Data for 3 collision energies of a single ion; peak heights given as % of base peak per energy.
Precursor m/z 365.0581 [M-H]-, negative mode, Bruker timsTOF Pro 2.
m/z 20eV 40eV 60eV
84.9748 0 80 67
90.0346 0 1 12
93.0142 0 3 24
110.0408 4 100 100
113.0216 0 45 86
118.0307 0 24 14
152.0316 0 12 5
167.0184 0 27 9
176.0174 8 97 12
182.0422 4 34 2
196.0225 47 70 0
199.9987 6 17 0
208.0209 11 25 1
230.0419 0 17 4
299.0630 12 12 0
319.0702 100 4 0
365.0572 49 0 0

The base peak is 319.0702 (C16H10F3N2O2-) when the collision energy is low and 110.0408 (C6H5FN-) when it is high.
{"formula": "C17H13F3N2O2S", "smiles": "O=C(Nc1ccccc1F)C1CSCN1C(=O)c1ccc(F)c(F)c1"}
